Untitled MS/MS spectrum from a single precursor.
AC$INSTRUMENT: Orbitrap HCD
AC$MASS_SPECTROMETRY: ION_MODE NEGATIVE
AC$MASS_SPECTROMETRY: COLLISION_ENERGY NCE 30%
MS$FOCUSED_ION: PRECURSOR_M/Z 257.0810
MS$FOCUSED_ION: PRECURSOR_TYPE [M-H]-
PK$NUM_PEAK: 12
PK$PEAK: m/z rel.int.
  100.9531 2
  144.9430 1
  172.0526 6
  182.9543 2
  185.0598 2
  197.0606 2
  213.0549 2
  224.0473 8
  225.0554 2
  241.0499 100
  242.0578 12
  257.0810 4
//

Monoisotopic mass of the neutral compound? 258.0892. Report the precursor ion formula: C15H13O4-. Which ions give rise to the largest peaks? 242.0578 C14H10O4-, 241.0499 C14H9O4-, 224.0473 C14H8O3-. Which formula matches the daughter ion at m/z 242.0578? C14H10O4-. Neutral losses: CH3 (a methyl radical) to 242.0578. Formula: C15H14O4. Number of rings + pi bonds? 9. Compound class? Phenylpropanoids and polyketides > Stilbenes. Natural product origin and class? Shikimates and Phenylpropanoids; Stilbenoids; Monomeric stilbenes. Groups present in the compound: phenol, methoxy, benzene ring. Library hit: Rhapontigenin. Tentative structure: COc1ccc(C=Cc2cc(O)cc(O)c2)cc1O. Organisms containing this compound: Rheum rhaponticum, Rheum rhabarbarum, among others.
